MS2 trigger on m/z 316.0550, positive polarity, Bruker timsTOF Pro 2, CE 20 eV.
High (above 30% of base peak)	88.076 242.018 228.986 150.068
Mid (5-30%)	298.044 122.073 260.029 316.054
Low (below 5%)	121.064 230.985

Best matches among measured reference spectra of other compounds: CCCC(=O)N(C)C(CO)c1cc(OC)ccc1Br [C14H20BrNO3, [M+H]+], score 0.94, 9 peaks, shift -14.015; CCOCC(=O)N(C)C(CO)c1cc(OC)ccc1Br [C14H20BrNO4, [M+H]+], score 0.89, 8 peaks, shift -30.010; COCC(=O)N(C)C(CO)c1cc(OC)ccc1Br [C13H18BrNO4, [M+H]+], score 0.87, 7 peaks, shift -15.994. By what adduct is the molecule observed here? [M+H]+. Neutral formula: C13H18BrNO3. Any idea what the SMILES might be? CCC(=O)N(C)C(CO)c1cc(OC)ccc1Br.
